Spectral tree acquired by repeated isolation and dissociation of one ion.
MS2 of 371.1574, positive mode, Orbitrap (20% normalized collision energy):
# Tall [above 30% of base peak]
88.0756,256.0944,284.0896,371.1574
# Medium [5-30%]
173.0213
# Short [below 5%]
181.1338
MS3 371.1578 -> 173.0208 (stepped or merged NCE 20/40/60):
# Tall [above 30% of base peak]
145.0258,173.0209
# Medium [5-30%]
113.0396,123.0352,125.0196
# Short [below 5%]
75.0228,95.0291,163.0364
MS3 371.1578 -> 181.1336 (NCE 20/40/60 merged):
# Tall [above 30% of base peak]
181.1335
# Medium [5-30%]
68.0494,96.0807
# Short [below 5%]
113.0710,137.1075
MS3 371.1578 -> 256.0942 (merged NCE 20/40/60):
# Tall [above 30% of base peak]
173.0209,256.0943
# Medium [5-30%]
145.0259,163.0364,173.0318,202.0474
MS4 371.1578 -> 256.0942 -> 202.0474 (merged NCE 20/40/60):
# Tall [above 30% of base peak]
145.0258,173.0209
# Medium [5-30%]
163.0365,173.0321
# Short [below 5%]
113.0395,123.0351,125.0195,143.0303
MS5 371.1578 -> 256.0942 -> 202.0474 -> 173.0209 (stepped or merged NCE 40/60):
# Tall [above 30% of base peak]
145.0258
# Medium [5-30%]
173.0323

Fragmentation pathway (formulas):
C18H22F3N2O3+ -(C10H18N2O2)-> C8H4F3O+
C18H22F3N2O3+ -(C8H5F3O2)-> C10H17N2O+
C18H22F3N2O3+ -(C5H9NO2)-> C13H13F3NO+ -(C4H6)-> C9H7F3NO+ -(CH3N)-> C8H4F3O+
Question: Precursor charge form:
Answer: [M+H]+
Question: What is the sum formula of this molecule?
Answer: C18H21F3N2O3
Question: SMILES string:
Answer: O=C(c1cccc(C(F)(F)F)c1)N1CCC(C(=O)N2CCOCC2)CC1
